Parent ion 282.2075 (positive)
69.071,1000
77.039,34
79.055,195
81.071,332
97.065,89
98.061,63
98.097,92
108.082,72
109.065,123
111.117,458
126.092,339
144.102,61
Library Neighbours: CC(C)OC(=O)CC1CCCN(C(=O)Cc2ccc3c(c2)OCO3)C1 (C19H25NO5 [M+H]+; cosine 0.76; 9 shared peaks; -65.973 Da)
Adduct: [M+H]+
Formula: C16H27NO3
Smiles: O=C(O)C(CNC(=O)C1CCCCCCC1)CC1CC1
Instrument: Bruker timsTOF Pro 2
Collision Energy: 40 eV
Ccs: 172.6
